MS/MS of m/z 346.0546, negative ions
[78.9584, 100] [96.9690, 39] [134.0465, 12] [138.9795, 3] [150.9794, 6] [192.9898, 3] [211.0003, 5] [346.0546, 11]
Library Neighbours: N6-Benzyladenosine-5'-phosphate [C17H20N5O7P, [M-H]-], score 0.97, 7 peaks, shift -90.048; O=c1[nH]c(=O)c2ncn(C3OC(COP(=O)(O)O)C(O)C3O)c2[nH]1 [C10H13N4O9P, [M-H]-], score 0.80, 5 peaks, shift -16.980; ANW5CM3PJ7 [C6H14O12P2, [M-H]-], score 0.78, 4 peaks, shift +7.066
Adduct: [M-H]-
Formula: C10H14N5O7P
Fragments: 96.9690 H2O4P-, 78.9584 O3P-
Np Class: Carbohydrates > Nucleosides
Groups: alcohol; phosphate; imidazole; pyrimidine
Name: 5'-adenylic acid
Smiles: O=P(O)(O)OCC1OC(n2cnc3c(N)ncnc32)C(O)C1O
Reported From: Homo sapiens, Caenorhabditis elegans and 2 more
Instrument: Orbitrap ID-X
Collision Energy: 30% (normalized)
